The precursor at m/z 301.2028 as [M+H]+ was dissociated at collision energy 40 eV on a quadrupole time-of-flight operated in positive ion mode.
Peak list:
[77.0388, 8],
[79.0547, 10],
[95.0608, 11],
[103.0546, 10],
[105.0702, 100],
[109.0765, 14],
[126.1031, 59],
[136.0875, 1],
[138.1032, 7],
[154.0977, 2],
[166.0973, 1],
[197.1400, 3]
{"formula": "C17H24N4O", "smiles": "C(=O)(CN(C)C(C)c1ccccc1)Nc1c(C)nn(C)c1C"}
